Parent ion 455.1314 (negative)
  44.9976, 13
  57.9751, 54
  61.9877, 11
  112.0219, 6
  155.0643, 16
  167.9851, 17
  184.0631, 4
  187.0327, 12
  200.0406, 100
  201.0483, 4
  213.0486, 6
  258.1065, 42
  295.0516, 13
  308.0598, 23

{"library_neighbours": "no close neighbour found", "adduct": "[M-H]-", "formula": "C23H25ClN4O2S", "smiles": "COc1ccc(NC(=O)CSC2=NC3(CCN(C)CC3)N=C2c2ccccc2)cc1Cl", "instrument": "Orbitrap ID-X", "collision_energy": "60% (normalized)"}
